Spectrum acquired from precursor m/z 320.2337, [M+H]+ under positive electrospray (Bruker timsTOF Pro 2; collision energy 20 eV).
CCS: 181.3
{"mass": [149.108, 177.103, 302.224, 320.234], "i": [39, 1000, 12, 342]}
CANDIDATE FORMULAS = C18H29N3O2 (+1.4 ppm), C16H34NO3P (-3.8 ppm), C11H26FN9O (+6.2 ppm); 11 CHNOPSFCl formulas within 10 ppm
FORMULA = C18H29N3O2
GROUPS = amide, pyrazole
SMILES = c1(C(=O)NCC2CCCC(C)(C)O2)cnn(CCC)c1C1CC1
